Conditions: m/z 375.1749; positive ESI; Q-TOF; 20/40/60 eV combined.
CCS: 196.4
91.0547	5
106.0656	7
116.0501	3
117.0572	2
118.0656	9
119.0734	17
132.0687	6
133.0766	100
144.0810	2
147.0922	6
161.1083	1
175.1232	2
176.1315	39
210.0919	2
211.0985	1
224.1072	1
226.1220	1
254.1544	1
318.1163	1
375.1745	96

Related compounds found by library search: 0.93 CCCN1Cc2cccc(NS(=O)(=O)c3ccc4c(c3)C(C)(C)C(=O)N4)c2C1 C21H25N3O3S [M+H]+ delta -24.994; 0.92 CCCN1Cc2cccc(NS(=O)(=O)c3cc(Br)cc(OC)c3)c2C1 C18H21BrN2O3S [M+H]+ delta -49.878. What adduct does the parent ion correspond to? [M+H]+. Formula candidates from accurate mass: C20H26N2O3S (+3.2 ppm), C25H26OS (-7.5 ppm), C18H25F3N2OS (+9.8 ppm); 88 CHNOPSFCl formulas within 10 ppm. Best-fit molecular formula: C20H26N2O3S. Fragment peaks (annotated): 176.1315 C11H16N2+; 133.0766 C8H9N2+; 119.0734 C8H9N+; 118.0656 C8H8N+; 106.0656 C7H8N+. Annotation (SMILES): CCCN1Cc2cccc(NS(=O)(=O)c3ccc(OCC)c(C)c3)c2C1.
